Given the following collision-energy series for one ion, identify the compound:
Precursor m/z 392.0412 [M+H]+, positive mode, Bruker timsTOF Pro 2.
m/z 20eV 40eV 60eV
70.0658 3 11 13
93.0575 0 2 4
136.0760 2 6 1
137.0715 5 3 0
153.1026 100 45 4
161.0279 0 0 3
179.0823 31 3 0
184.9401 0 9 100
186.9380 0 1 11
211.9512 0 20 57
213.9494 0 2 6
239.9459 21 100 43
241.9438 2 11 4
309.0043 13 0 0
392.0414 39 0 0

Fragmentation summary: 309.0043 C13H11BrFN2O+; 239.9459 C9H4BrFNO+; 211.9512 C8H4BrFN+; 179.0823 C9H11N2O2+; 153.1026 C8H13N2O+; 70.0658 C4H8N+. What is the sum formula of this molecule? C17H15BrFN3O2. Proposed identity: 6-bromo-4-fluoro-2-[2-(5-methyl-1,2-oxazol-3-yl)pyrrolidine-1-carbonyl]-1H-indole. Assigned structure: Cc1cc(C2CCCN2C(=O)c2cc3c(F)cc(Br)cc3[nH]2)no1.
